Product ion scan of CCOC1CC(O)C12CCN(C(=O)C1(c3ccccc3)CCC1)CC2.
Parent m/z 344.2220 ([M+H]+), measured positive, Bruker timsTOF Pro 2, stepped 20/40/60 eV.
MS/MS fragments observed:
77.038 : 0.04
91.054 : 0.37
103.054 : 0.44
115.054 : 0.04
116.062 : 0.07
122.097 : 0.04
129.070 : 0.06
131.086 : 1.00
168.139 : 0.02
186.150 : 0.05
344.223 : 0.61
Ion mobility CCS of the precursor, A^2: 182.4
